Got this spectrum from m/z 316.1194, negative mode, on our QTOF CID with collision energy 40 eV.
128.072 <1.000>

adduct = [M-H]-
neutral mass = 317.1263
formula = C17H19NO5
rdbe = 9
smiles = COc1ccc2c(CC(=O)N3CCCCC3C(=O)O)coc2c1
name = 1-[2-(6-methoxy-1-benzofuran-3-yl)acetyl]piperidine-2-carboxylic acid
